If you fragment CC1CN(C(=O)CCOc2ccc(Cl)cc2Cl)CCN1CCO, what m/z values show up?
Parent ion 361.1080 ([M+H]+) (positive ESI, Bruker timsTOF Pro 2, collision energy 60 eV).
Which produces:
# M/Z|Abundance (%)|annotation
124.0761|100|C7H10NO+
110.9999|91|C6H4Cl+
88.0758|91|C4H10NO+
174.9715|63|C7H5Cl2O+
144.9615|54|C6H3Cl2+
98.0602|39|C5H8NO+
146.9765|36|C6H5Cl2+
126.0916|36|C7H12NO+
70.0652|35|C4H8N+
138.0922|28|C8H12NO+
84.0809|25|C5H10N+
100.0759|23|C5H10NO+
